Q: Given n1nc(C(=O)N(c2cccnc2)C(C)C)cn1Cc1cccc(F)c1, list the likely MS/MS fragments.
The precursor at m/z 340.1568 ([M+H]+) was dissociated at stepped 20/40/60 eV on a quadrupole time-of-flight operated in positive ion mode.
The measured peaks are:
mz = 105.0453,107.0606,109.0453,119.0608,121.0404,135.0559,135.0920,161.0599,177.1030,188.0831,203.0730,204.0582,270.1039,298.1101,312.1513,340.1574
INTENSITY = 9,15,85,13,23,38,14,11,29,9,11,17,22,27,9,100
Ion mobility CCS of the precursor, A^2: 184.8
